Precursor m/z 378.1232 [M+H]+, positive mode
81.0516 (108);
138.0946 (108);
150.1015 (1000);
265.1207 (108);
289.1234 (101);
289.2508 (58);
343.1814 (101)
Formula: C16H19N5O4S
Precursor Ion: C16H20N5O4S+
Rdbe: 10
Smiles: CCn1cc(C2CN(S(=O)(=O)c3ccc4[nH]c(=O)[nH]c4c3)CCO2)cn1
Instrument: Bruker timsTOF Pro 2
Collision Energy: 20/40/60 eV combined
Ccs: 214.3
